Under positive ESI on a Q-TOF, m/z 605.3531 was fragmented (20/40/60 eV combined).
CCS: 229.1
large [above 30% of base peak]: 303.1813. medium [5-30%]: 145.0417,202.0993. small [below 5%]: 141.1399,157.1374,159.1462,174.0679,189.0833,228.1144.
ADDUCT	[2M+H]+
FORMULA	C16H22N4O2
GROUPS	amide; alcohol; tertiary amine; benzene ring; imidazole
SMILES	c1nc2c(C(=O)N3CCCN(C(C)CO)CC3)cccc2[nH]1
